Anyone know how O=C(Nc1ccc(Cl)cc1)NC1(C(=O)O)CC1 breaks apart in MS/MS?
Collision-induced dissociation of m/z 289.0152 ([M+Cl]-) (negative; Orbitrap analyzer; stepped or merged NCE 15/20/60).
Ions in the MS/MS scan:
100.0398 (100) (C4H6NO2-);
126.0191 (9) (C5H4NO3-);
253.0379 (52) (C11H10ClN2O3-)
